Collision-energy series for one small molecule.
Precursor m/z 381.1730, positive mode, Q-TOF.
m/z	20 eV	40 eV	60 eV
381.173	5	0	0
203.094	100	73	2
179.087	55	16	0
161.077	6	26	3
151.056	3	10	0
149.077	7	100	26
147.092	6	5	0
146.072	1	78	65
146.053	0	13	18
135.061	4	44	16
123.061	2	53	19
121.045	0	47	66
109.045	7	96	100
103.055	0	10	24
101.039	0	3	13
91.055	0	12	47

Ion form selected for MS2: [M+H]+
Determine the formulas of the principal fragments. 179.087 C11H12FO+, 161.077 C11H10F+, 149.077 C10H10F+, 146.053 C10H7F+, 135.061 C9H8F+, 123.061 C8H8F+, 121.045 C8H6F+, 109.045 C7H6F+
Proposed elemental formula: C21H21FN4O2
Structure, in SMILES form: O=C(Cn1cc(-c2ccccc2)nn1)NC1(c2ccc(F)cc2)CCOCC1
